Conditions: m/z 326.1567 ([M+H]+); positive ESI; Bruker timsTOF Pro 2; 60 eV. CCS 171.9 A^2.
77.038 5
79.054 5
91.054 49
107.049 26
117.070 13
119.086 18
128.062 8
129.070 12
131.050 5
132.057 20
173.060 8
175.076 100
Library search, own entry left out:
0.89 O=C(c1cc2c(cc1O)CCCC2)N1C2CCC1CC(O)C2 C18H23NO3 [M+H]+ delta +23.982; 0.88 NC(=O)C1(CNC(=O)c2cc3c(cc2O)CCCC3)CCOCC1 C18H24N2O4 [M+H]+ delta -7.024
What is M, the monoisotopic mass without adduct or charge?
325.1489
Top-ranked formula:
C17H21F2NO3
Contained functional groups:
amide; phenol; alcohol; benzene ring; piperidine
Identify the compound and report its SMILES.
FC1(F)CCN(C(=O)c2ccc3c(c2O)CCCC3)CC1CO
Which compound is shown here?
2-[4,4-difluoro-3-(hydroxymethyl)piperidine-1-carbonyl]-5,6,7,8-tetrahydronaphthalen-1-ol
